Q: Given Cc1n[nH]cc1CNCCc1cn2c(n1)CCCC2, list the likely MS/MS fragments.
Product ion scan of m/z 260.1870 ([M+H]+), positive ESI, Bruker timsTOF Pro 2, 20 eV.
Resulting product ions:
95.061 ... 0.138, 137.108 ... 0.030, 149.108 ... 0.071, 166.134 ... 1.000, 260.188 ... 0.131
